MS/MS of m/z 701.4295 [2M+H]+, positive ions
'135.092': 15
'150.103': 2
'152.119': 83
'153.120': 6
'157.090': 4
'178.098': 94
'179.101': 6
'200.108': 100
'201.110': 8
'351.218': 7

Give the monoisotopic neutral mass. 350.2107
So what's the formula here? C21H26N4O
Which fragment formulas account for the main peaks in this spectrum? 351.218 C21H27N4O+; 200.108 C13H14NO+; 178.098 C9H12N3O+; 157.090 C11H11N+; 152.119 C8H14N3+; 135.092 C8H11N2+
Detected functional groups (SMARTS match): amide, benzene ring, indole, piperidine, pyrazole
Structural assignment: CC(C)(C)c1ccc2cc(C(=O)N3CCC(c4ccn[nH]4)CC3)[nH]c2c1
Instrument: Bruker timsTOF Pro 2
Which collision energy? 60 eV
Collision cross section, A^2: 266.4
